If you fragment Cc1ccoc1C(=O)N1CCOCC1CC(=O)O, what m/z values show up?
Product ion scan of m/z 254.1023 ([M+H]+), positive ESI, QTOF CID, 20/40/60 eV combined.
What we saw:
[81.034, 3], [86.060, 7], [109.029, 100], [194.082, 38], [236.093, 7], [254.104, 3]
Ion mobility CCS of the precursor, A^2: 150.9
